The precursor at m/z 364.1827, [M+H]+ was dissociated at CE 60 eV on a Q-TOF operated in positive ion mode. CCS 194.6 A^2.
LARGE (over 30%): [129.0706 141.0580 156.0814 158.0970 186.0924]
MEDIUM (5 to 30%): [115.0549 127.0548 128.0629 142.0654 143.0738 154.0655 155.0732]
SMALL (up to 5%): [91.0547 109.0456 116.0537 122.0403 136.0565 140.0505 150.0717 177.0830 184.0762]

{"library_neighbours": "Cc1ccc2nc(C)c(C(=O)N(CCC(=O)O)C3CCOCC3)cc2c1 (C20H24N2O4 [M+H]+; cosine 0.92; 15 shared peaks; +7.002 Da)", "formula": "C22H22FN3O", "precursor_ion": "C22H23FN3O+", "fragments": "186.0924 C12H12NO+, 154.0655 C11H8N+, 142.0654 C10H8N+", "diagnostic_ions": "109.0456 = fluorobenzyl", "smiles": "Cc1ccc2nc(C)c(C(=O)N3CCN(c4ccccc4F)CC3)cc2c1"}
